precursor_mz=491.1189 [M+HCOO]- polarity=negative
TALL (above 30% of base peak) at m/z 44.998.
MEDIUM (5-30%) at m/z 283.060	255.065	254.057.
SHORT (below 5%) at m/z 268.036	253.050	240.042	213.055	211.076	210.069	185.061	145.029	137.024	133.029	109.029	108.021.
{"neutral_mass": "446.1213", "candidate_formulas": "C28H24Cl2O (+0.6 ppm), C22H22O10 (-1.3 ppm), C18H27ClN4O3S2 (-1.4 ppm), C16H31O8PS2 (+2.0 ppm), C29H19ClN2O (+4.7 ppm); 156 CHNOPSFCl formulas within 5 ppm", "formula": "C22H22O10", "class": "Furanoisoflavonoids", "groups": "alcohol, glycoside, benzene ring", "smiles": "OC1C(Oc2ccc3c(c2)OCC2c4cc5c(cc4OC32)OCO5)OC(CO)C(O)C1O", "name": "Trifolirhizin", "main_family": "Fabaceae", "instrument": "Orbitrap ID-X", "collision_energy": "NCE 60"}
